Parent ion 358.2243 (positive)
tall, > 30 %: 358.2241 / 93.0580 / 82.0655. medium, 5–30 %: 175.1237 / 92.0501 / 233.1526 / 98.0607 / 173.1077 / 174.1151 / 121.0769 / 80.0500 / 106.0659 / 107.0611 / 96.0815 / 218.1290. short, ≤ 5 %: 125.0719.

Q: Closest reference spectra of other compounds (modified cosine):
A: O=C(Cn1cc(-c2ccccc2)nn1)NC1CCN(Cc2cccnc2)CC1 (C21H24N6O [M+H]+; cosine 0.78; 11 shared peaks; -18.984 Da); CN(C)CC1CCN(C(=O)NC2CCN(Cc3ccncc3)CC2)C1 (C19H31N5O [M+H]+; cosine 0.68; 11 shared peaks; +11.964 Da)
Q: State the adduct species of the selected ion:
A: [M+H]+
Q: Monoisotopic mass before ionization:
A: 357.2165
Q: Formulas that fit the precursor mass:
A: C19H27N5O2 (+1.5 ppm), C17H32N3O3P (-3.1 ppm), C11H31N7O4S (+3.4 ppm), C16H33F2NO3S (+5.9 ppm), C13H32ClN5O4 (+7.7 ppm); 30 CHNOPSFCl formulas within 10 ppm
Q: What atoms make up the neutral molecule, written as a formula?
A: C19H27N5O2
Q: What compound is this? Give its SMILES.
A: c1cnccc1CN1CCC(NC(=O)COc2c(C)nn(C)c2C)CC1
Q: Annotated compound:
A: N-{1-[(pyridin-4-yl)methyl]piperidin-4-yl}-2-[(1,3,5-trimethyl-1H-pyrazol-4-yl)oxy]acetamide
Q: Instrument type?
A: Bruker timsTOF Pro 2
Q: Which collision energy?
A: 20/40/60 eV combined
Q: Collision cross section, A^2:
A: 194.8
